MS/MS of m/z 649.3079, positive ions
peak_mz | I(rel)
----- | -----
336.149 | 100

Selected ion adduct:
[2M+Na]+
Monoisotopic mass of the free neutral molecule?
313.1590
What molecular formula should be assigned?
C18H20FN3O
Instrument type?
Bruker timsTOF Pro 2
Which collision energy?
20 eV
CCS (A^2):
257.0
